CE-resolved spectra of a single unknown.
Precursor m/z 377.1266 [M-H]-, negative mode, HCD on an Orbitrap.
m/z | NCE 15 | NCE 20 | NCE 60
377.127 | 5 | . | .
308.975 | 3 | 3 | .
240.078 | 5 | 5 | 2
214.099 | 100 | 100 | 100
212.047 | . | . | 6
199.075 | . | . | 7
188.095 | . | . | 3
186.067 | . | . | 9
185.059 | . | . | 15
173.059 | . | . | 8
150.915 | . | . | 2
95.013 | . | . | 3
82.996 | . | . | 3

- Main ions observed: 214.099 C12H12N3O-, 185.059 C10H7N3O-
- Which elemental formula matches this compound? C20H18N4O4
- What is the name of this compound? 3-(2H-1,3-BENZODIOXOL-5-YL)-1-{11-OXO-6H,7H,8H,9H,11H-PYRIDO[2,1-B]QUINAZOLIN-2-YL}UREA
- Annotated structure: O=C(Nc1ccc2c(c1)OCO2)Nc1ccc2nc3n(c(=O)c2c1)CCCC3
